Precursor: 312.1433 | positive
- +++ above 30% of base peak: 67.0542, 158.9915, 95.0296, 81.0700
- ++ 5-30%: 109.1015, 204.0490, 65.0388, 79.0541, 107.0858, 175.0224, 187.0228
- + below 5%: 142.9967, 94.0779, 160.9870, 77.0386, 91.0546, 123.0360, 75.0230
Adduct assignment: [M+H]+
Predicted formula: C16H22FNO2S
Formula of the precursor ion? C16H23FNO2S+
Major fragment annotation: 204.0490 C8H11FNO2S+, 158.9915 C6H4FO2S+, 109.1015 C8H13+, 95.0296 C6H4F+, 81.0700 C6H9+, 79.0541 C6H7+, 67.0542 C5H7+, 65.0388 C5H5+
Predicted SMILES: O=S(=O)(CCNC1(C2CCC2)CCC1)c1ccc(F)cc1
Instrument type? Bruker timsTOF Pro 2
CE: 40 eV
Collision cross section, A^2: 172.3
